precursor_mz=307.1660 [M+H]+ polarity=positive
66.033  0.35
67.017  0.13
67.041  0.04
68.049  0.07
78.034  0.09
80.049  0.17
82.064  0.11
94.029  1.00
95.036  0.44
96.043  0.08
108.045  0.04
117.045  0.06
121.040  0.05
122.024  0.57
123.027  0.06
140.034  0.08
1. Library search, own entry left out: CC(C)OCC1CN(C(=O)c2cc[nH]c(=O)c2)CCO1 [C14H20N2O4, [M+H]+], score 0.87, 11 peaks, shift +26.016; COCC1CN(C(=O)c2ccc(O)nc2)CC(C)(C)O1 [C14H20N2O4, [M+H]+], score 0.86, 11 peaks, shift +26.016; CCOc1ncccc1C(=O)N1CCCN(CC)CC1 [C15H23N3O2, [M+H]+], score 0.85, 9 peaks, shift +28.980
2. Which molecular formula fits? C16H22N2O4
3. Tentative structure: COC1CC(CO)N(C(=O)c2ccnc(OC3CCC3)c2)C1
4. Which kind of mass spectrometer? Bruker timsTOF Pro 2
5. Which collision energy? 60 eV
6. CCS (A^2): 175.0
